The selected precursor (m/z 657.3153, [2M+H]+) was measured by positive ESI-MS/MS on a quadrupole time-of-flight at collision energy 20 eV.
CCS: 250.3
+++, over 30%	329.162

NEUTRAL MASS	328.1535
FORMULA	C17H20N4O3
FRAGMENTS	329.162 C17H21N4O3+
